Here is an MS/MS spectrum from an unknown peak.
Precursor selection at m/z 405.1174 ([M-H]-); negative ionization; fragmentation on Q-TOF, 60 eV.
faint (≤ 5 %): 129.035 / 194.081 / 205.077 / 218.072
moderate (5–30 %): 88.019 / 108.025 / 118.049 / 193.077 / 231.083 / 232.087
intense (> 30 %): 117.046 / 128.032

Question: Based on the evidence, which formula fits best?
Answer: C22H16F2N4O2
Question: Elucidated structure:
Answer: c1nc2ccccc2n1-c1ccc(C(=O)NCC(=O)Nc2ccc(F)c(F)c2)cc1
